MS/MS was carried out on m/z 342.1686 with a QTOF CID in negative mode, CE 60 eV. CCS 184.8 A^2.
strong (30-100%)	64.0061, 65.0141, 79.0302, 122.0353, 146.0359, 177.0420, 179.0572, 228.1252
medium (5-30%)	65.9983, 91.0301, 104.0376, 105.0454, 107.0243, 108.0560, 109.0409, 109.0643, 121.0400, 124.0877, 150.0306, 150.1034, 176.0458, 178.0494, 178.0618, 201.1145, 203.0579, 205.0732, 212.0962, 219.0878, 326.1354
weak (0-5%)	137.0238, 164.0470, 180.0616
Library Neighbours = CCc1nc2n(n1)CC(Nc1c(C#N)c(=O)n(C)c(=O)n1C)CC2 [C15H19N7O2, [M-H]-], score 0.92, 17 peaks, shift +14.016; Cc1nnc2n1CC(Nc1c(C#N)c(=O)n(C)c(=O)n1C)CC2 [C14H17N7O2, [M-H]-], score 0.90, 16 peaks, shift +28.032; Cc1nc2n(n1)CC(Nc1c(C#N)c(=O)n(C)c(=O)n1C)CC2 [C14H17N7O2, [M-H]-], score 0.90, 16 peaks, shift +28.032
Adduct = [M-H]-
Formula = C16H21N7O2
Groups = nitrile; pyrimidine
Smiles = CC(C)c1nnc2n1CC(Nc1c(C#N)c(=O)n(C)c(=O)n1C)CC2
